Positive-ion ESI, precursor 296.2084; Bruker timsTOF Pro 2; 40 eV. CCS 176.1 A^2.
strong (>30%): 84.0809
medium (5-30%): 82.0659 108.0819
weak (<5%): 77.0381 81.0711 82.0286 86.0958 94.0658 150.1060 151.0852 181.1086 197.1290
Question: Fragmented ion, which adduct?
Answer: [M+H]+
Question: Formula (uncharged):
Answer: C14H25N5O2
Question: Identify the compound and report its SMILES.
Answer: COCC(NC(=O)c1cn(C2CCNCC2)nn1)C(C)C
